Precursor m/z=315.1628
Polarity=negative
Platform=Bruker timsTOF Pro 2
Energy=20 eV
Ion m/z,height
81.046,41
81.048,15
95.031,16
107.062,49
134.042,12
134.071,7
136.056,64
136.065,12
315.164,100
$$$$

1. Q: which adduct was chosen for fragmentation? [M-H]-
2. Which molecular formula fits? C17H21FN4O
3. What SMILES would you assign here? Cc1cnn(CCNC(C(=O)NC2CC2)c2ccc(F)cc2)c1
